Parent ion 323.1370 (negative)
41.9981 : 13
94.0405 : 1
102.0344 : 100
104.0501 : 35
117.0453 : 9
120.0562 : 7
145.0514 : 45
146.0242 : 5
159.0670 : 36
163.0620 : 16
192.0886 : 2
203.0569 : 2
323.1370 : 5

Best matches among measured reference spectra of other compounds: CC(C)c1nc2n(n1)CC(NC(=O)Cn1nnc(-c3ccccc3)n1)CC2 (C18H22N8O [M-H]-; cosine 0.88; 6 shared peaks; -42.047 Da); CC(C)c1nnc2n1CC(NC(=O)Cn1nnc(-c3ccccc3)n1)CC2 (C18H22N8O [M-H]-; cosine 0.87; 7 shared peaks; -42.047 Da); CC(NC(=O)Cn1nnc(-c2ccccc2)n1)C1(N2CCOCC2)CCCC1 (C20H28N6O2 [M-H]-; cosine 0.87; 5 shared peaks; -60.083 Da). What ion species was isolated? [M-H]-. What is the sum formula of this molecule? C15H16N8O. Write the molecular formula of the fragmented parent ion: C15H15N8O-. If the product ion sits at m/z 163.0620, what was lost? C8H8N4. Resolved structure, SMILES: C(C(=O)NC1CCc2ncnn2C1)n1nnc(-c2ccccc2)n1. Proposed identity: 2-(5-phenyl-2H-1,2,3,4-tetrazol-2-yl)-N-{5H,6H,7H,8H-[1,2,4]triazolo[1,5-a]pyridin-6-yl}acetamide. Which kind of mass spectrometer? Orbitrap ID-X. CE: 30% (normalized).
